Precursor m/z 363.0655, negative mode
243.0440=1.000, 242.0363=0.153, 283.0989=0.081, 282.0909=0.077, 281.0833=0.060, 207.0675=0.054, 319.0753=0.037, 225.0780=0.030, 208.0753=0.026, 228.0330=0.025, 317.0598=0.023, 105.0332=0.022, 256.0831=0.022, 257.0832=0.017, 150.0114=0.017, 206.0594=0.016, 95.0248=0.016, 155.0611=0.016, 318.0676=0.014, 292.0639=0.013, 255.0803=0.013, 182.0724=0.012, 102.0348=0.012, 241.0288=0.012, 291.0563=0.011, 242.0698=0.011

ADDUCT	[M-H]-
NEUTRAL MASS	364.0727
FORMULA	C19H13ClN4O2
SMILES	O=C(O)c1cccc(Nc2c(-c3cccc(Cl)c3)nc3cnccn23)c1
INSTRUMENT	Orbitrap ID-X
COLLISION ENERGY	NCE 60
